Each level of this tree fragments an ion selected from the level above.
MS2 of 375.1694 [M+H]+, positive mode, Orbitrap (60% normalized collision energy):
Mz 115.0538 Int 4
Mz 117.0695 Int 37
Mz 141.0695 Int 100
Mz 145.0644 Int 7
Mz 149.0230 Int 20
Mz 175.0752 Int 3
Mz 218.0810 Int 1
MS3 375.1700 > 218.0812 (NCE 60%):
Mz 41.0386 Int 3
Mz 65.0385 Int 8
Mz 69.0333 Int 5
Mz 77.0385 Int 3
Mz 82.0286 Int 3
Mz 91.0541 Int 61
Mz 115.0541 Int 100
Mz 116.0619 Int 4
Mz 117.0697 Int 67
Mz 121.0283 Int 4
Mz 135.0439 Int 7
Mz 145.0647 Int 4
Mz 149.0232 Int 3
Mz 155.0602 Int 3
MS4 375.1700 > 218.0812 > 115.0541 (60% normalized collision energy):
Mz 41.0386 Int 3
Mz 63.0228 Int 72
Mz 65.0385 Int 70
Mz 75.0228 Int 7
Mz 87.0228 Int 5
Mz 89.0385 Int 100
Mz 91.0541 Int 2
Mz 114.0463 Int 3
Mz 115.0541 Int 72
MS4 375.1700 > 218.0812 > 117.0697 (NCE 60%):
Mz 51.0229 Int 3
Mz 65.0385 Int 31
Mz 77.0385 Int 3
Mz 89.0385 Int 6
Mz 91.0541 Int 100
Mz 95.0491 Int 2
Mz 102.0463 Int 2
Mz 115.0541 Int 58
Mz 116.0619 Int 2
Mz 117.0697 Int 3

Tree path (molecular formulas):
C23H23N2O3+ -(C11H11N)-> C12H12NO3+ -(C3H5NO3)-> C9H7+
C23H23N2O3+ -(C11H11N)-> C12H12NO3+ -(C3H3NO3)-> C9H9+
Provide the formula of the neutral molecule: C23H22N2O3. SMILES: O=C(NCc1cccc2ccccc12)N1CCC(c2ccc3c(c2)OCO3)C1.
